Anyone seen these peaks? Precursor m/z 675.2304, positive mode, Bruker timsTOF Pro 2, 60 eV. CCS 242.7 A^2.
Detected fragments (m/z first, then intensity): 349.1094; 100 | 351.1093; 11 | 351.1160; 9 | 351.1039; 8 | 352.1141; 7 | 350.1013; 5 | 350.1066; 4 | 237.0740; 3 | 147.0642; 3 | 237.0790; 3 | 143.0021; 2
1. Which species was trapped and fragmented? [2M+Na]+
2. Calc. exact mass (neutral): 326.1197
3. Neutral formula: C16H20ClFN2O2
4. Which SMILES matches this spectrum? c1cc(CN(C)C(=O)C(CC)N2CCCC2=O)cc(F)c1Cl
